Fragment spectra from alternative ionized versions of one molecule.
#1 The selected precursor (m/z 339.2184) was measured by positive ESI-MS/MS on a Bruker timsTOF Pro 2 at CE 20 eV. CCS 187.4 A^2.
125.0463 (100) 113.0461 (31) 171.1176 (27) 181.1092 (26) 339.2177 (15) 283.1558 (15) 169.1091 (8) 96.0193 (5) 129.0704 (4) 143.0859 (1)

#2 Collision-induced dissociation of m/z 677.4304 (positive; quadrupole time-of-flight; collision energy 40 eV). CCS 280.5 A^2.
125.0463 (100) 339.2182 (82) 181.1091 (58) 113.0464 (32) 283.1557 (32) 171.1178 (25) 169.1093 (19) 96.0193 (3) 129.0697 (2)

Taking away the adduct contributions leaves 338.2111 from 339.2184 as [M+H]+, 338.2116 from 677.4304 as [2M+H]+.
1. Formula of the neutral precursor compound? C20H26N4O
2. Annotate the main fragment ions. from the [M+H]+ precursor, 283.1558 C16H19N4O+; 181.1092 C8H13N4O+; 171.1176 C13H15+; 169.1091 C7H13N4O+; 125.0463 C4H5N4O+
3. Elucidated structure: c1cccc(C2N(C(=O)c3ncn(C(C)(C)C)n3)CC23CCCC3)c1
